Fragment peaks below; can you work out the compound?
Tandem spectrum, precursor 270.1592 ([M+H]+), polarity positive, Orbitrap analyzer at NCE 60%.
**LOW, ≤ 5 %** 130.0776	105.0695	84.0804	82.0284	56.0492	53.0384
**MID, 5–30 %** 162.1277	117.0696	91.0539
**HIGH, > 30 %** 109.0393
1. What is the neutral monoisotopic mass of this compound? 269.1528
2. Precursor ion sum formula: C16H20N3O+
3. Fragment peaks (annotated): 162.1277 C11H16N+; 117.0696 C9H9+; 109.0393 C5H5N2O+; 91.0539 C7H7+; 84.0804 C5H10N+; 82.0284 C4H4NO+; 56.0492 C3H6N+
4. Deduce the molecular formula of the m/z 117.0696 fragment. C9H9+
5. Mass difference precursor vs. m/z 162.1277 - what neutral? C5H4N2O
6. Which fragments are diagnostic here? 91.0539 = benzyl/tropylium, 84.0804 = tetrahydropyridinium (piperidine type)
7. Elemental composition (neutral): C16H19N3O
8. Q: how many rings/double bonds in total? 9
9. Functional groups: amide; benzene ring; piperidine; pyrazole
10. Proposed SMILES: Cc1[nH]ncc1C(=O)N1CCC(c2ccccc2)CC1
